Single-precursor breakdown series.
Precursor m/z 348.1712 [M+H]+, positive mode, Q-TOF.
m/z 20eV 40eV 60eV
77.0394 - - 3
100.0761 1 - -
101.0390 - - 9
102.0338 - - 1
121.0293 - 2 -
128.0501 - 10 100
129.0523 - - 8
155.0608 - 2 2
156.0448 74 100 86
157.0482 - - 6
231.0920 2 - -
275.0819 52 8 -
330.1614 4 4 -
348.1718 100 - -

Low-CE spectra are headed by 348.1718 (C21H22N3O2+); high-CE spectra are headed by 128.0501 (C9H6N+).
- What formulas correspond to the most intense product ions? 275.0819 C17H11N2O2+; 156.0448 C10H6NO+; 128.0501 C9H6N+
- Predicted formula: C21H21N3O2
- Structure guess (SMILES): CCN(CC)C(=O)c1ccc(NC(=O)c2cccc3cccnc23)cc1
- Give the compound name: N-[4-(diethylcarbamoyl)phenyl]quinoline-8-carboxamide
